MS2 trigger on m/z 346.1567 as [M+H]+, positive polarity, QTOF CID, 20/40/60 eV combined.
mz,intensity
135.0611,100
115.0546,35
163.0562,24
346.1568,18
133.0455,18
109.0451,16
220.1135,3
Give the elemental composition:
C18H20FN3O3
Substructures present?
amide, benzene ring, morpholine, aryl fluoride
What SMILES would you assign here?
Cc1nnc(C2CN(C(=O)C3(c4ccccc4F)CC3)CC(C)O2)o1
